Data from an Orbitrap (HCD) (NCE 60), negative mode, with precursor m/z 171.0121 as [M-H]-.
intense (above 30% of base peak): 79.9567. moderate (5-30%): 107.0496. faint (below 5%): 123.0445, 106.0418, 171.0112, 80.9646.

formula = C7H8O3S
precursor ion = C7H7O3S-
fragments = 79.9567 O3S-
diagnostic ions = 79.9567 = SO3 radical anion
smiles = c1cc(S(=O)(=O)O)ccc1C
name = P-toluenesulfonic acid
